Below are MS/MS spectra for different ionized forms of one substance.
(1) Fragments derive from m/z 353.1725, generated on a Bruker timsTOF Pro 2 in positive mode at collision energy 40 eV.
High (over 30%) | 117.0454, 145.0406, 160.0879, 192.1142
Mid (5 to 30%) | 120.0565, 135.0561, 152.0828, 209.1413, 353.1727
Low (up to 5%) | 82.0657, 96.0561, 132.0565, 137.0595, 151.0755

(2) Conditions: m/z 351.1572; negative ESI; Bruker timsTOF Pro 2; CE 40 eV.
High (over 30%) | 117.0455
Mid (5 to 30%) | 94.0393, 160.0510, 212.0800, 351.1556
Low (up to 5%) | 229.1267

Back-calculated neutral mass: 352.1652 from 353.1725 as [M+H]+, 352.1645 from 351.1572 as [M-H]-.
1. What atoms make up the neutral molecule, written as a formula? C18H20N6O2
2. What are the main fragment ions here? from the [M-H]- precursor, 160.0510 C8H6N3O-; 117.0455 C7H5N2-; 94.0393 C4H4N3-
3. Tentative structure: COC1CC(CNC(=O)c2ccc3cc[nH]c3n2)N(c2ccncn2)C1
